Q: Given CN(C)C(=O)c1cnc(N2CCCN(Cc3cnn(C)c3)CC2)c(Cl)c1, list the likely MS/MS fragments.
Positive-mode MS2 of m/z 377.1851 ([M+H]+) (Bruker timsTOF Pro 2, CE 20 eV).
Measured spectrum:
# Abundant (30-100%)
377.185 / 95.061
# Less abundant (5-30%)
332.128 / 281.117
# Low abundance (0-5%)
238.074
